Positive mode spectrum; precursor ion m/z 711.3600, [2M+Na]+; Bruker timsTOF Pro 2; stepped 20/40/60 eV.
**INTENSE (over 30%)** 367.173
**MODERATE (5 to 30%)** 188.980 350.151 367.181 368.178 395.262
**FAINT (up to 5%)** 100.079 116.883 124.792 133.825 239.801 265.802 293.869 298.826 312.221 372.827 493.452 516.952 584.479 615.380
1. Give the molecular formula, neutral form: C18H24N4O3
2. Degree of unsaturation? 9
